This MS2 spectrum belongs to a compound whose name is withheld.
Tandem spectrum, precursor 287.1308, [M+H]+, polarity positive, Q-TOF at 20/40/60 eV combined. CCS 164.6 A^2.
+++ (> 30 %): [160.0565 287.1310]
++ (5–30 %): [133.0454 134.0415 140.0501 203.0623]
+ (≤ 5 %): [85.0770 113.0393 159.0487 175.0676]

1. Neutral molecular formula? C15H15FN4O
2. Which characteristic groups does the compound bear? aniline nitrogen; benzene ring; pyridine; aryl fluoride
3. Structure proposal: CCCc1nnc(NCc2cc(F)cc3cccnc23)o1
